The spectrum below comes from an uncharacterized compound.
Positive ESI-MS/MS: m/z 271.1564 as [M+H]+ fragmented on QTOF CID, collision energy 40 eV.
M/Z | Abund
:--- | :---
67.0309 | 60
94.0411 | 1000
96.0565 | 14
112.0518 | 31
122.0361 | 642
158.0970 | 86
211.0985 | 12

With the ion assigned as [M+H]+, the free molecule has mass 271.1564 - 1.0073 = 270.1491.
Mass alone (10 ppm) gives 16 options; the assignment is C15H18N4O, error +3.9 ppm, RDBE 9.
Breaking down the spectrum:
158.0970 C11H12N+, loss of C4H7N3O
122.0361 C5H4N3O+, loss of C10H15N
94.0411 C4H4N3+, loss of C11H15NO
Q: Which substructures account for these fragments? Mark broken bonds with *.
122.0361 *C(=O)c1cnc(N)cn1
94.0411 *c1cnc(N)cn1
The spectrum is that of 5-amino-N-[2-methyl-6-(propan-2-yl)phenyl]pyrazine-2-carboxamide, C15H18N4O, SMILES Cc1cccc(C(C)C)c1NC(=O)c1cnc(N)cn1.
